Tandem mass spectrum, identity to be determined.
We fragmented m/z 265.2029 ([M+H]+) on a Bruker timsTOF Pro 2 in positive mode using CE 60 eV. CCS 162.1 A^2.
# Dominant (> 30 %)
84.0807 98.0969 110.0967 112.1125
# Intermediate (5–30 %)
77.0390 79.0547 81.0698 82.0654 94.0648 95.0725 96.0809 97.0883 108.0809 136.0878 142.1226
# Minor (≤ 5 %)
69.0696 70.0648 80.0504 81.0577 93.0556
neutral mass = 264.1950
precursor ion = C14H25N4O+
fragments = 142.1226 C8H16NO+, 112.1125 C7H14N+, 110.0967 C7H12N+, 98.0969 C6H12N+, 84.0807 C5H10N+
diagnostic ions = 84.0807 = tetrahydropyridinium (piperidine type)
formula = C14H24N4O
rdbe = 5
groups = methoxy, tertiary amine, piperidine
smiles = COC1(C)CCCN(Cc2nnc3n2CCCC3)C1
name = 3-methoxy-3-methyl-1-({5H,6H,7H,8H-[1,2,4]triazolo[4,3-a]pyridin-3-yl}methyl)piperidine
